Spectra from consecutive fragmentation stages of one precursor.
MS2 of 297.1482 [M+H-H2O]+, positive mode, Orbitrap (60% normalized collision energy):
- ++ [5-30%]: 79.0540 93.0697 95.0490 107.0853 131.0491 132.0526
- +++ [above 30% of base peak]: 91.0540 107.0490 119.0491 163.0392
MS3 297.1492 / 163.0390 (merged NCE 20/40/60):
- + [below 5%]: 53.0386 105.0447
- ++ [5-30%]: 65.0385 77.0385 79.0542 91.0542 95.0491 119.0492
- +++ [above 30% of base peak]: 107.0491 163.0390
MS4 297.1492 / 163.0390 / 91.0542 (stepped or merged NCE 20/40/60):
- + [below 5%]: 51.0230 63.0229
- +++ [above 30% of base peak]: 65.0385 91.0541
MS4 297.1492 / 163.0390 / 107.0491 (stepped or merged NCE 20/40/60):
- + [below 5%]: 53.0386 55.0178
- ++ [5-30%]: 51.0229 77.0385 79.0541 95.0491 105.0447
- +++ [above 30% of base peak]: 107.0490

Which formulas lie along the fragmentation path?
C19H21O3+, minus C10H14 gives C9H7O3+, minus C2O2 gives C7H7O+
Q: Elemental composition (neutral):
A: C19H22O4
Q: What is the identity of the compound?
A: Anisocoumarin h
Q: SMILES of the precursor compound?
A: CC(C)=CC(O)CC(C)=CCOc1ccc2ccc(=O)oc2c1
